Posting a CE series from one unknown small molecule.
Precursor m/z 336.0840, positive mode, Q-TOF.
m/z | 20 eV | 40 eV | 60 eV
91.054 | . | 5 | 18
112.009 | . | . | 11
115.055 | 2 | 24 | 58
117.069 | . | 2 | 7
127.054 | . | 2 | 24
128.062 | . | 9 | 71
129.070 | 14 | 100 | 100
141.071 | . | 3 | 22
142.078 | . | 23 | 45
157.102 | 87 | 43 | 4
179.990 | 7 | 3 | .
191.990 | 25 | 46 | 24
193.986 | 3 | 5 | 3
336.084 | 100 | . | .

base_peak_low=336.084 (C15H18N3O2S2+); base_peak_high=129.070 (C10H9+)
1. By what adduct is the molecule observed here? [M+H]+
2. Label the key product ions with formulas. 157.102 C12H13+; 142.078 C11H10+; 141.071 C11H9+; 129.070 C10H9+; 128.062 C10H8+; 127.054 C10H7+; 115.055 C9H7+; 112.009 C4H4N2S+
3. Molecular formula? C15H17N3O2S2
4. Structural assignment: NS(=O)(=O)c1cnc(NCC2CC23CCc2ccccc23)s1
